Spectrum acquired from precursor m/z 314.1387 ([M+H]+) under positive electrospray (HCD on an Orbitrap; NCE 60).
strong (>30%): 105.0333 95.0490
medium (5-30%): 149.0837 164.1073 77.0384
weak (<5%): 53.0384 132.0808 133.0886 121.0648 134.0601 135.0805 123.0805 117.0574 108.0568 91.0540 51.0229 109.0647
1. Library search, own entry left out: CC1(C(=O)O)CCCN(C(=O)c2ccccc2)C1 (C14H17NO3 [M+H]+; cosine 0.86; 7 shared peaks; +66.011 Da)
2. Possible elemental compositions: C18H19NO4 (0.0 ppm), C10H23N3O6S (+2.1 ppm), C11H19N7O2S (-2.1 ppm), C13H22F3NO2S (-2.9 ppm), C15H20FNO5 (-3.6 ppm); 20 CHNOPSFCl formulas within 5 ppm
3. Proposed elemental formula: C18H19NO4
4. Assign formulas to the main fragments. 164.1073 C10H14NO+, 149.0837 C9H11NO+, 105.0333 C7H5O+, 95.0490 C6H7O+, 77.0384 C6H5+
5. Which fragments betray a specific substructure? 105.0333 = benzoyl, 77.0384 = phenyl
6. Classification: Amino acids, peptides, and analogues
7. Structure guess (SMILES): COc1ccccc1CC(C(=O)O)N(C)C(=O)c1ccccc1
